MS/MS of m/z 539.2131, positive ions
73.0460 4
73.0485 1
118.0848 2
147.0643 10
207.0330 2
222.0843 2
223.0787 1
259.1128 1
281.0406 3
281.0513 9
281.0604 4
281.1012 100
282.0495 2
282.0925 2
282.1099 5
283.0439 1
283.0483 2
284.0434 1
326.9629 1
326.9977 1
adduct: [2M+Na]+
formula: C13H14N4O2
fragments: 281.1012 C13H14N4NaO2+
groups: lactam, aniline nitrogen, benzene ring
name: 5-{[(3-methyl-1,2,4-oxadiazol-5-yl)methyl]amino}-1,2,3,4-tetrahydroisoquinolin-1-one
smiles: O=C1NCCc2c(NCc3nc(C)no3)cccc21
instrument: Bruker timsTOF Pro 2
collision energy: 40 eV
ccs: 215.5
